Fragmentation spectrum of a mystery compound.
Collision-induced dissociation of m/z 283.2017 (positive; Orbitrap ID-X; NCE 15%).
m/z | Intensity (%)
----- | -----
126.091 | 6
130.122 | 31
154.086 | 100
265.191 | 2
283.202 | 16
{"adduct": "[M+H]+", "neutral_mass": "282.1943", "precursor_ion": "C15H27N2O3+", "fragments": "154.086 C8H12NO2+; 130.122 C7H16NO+; 126.091 C7H12NO+", "formula": "C15H26N2O3", "smiles": "C1CCCCN(CC(=O)N2CCCCC2CCO)C1=O", "name": "1-{2-[2-(2-hydroxyethyl)piperidin-1-yl]-2-oxoethyl}azepan-2-one"}
